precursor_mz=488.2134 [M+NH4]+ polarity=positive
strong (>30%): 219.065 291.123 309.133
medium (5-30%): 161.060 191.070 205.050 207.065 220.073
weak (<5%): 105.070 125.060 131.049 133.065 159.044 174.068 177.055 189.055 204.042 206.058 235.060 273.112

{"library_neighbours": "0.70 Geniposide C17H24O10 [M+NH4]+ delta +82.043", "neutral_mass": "470.1788", "formula": "C22H30O11", "fragments": "309.133 C16H21O6+, 291.123 C16H19O5+, 219.065 C12H11O4+", "class": "Fatty Acyls / Fatty acyl glycosides", "np_class": "Shikimates and Phenylpropanoids; Coumarins; Simple coumarins", "smiles": "COc1cc2oc(=O)ccc2c(OC)c1CC(O)C(C)(C)OC1OC(CO)C(O)C(O)C1O", "instrument": "Orbitrap ID-X", "collision_energy": "stepped or merged NCE 15/20/60"}
